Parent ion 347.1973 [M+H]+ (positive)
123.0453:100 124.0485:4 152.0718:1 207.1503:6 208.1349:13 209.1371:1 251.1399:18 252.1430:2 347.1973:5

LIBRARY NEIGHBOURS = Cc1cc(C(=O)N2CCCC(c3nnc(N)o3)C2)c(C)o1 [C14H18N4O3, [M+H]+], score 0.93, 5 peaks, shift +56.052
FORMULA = C19H26N2O4
PRECURSOR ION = C19H27N2O4+
FRAGMENTS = 251.1399 C13H19N2O3+; 208.1349 C12H18NO2+; 207.1503 C12H19N2O+; 123.0453 C7H7O2+
GROUPS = amide; furan
SMILES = Cc1cc(C)c(C(=O)NC(CNC(=O)c2oc(C)cc2C)C(C)C)o1
INSTRUMENT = Bruker timsTOF Pro 2
COLLISION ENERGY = stepped 20/40/60 eV
CCS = 190.3
